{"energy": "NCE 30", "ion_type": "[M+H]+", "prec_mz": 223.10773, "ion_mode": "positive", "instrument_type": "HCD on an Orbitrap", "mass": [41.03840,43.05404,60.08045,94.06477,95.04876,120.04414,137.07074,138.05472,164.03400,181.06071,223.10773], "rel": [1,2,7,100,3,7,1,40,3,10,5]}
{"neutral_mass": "222.1004", "precursor_ion": "C11H15N2O3+", "formula": "C11H14N2O3", "smiles": "CC(C)NC(=O)Nc1ccc(C(=O)O)cc1"}
